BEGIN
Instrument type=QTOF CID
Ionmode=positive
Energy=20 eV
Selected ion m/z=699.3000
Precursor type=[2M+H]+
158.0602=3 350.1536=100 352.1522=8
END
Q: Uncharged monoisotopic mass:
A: 349.1460
Q: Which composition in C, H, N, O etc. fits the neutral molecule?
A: C17H23N3O3S
Q: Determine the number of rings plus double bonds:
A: 8
Q: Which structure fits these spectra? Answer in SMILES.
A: Cn1cc(C(=O)N2CCCCC2CNS(C)(=O)=O)c2ccccc21
